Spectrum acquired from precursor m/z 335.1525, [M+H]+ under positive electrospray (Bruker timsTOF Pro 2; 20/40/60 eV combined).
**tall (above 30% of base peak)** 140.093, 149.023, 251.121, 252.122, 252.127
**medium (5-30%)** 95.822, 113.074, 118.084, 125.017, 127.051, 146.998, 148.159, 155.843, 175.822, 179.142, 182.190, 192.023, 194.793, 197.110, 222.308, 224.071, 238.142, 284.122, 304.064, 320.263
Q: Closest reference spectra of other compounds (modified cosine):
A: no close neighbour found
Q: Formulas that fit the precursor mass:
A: C11H22F4N4OS (+0.5 ppm), C16H19FN4O3 (+3.3 ppm), C16H28ClO3P (-3.7 ppm), C16H22ClF3N2 (+8.6 ppm); 54 CHNOPSFCl formulas within 10 ppm
Q: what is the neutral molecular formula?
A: C16H19FN4O3
Q: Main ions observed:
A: 251.121 C13H16FN2O2+, 197.110 C10H14FN2O+
Q: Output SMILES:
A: Cc1noc(C2CN(C(=O)COc3ccccc3F)CCN2C)n1
